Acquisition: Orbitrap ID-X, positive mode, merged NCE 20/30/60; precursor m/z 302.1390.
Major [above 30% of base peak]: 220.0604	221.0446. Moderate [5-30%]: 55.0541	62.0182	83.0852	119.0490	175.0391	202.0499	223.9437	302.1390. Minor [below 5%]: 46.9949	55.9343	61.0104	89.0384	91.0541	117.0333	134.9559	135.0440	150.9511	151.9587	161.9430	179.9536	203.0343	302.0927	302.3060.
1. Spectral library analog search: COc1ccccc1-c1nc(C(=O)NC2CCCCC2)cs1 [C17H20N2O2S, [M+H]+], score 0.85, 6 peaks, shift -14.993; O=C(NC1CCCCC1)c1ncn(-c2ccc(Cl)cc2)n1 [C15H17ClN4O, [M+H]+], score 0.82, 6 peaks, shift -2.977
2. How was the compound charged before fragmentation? [M+H]+
3. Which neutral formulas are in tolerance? C17H19NO4 (+1.0 ppm), C10H19N7O2S (-1.2 ppm), C15H21F2NOS (+1.8 ppm), C18H15N5 (-3.4 ppm); 14 CHNOPSFCl formulas within 5 ppm
4. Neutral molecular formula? C17H19NO4
5. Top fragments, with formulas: 220.0604 C11H10NO4+, 203.0343 C11H7O4+, 202.0499 C11H8NO3+, 175.0391 C10H7O3+, 119.0490 C8H7O+, 117.0333 C8H5O+, 83.0852 C6H11+, 55.0541 C4H7+
6. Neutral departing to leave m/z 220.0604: C6H10
7. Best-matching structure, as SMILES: COc1cccc2cc(C(=O)NC3CCCCC3)c(=O)oc12
8. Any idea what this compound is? N-cyclohexyl-8-methoxy-2-oxo-2H-chromene-3-carboxamide
